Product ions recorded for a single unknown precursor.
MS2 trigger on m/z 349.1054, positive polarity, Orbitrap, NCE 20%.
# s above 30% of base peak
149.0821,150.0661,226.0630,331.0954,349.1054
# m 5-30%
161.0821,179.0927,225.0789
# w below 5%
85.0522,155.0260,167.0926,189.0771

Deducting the [M+H]+ adduct from the precursor gives 349.1054 - 1.0073 = 348.0981 Da.
formula_candidates=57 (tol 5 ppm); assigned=C16H17ClN4O3; error=-2.3 ppm; rdbe=10
MS2 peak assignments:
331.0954 C16H16ClN4O2+, loss of water (H2O)
226.0630 C11H13ClNO2+, loss of C5H5N3O
225.0789 C11H14ClN2O+, loss of C5H4N2O2
150.0661 C7H8N3O+, loss of C9H10ClNO2
149.0821 C7H9N4+, loss of C9H9ClO3
Portions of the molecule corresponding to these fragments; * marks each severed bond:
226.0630 *CCNC(=O)COc1ccc(Cl)c(C)c1
150.0661 *CCNC(=O)c1cnccn1
Hence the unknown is Cc1cc(OCC(=O)NCCNC(=O)c2cnccn2)ccc1Cl, corresponding to C16H17ClN4O3.
Other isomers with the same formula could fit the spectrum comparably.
